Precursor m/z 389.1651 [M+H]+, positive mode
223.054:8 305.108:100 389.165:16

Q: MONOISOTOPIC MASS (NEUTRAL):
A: 388.1569
Q: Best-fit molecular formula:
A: C19H24N4O3S
Q: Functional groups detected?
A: amide; sulfonamide; benzene ring; piperazine; pyrimidine
Q: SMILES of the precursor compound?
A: S(=O)(=O)(c1cnc(-c2ccccc2)nc1)N1CCN(C(=O)C(C)(C)C)CC1
Q: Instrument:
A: Bruker timsTOF Pro 2
Q: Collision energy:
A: 20 eV
Q: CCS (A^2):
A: 187.5
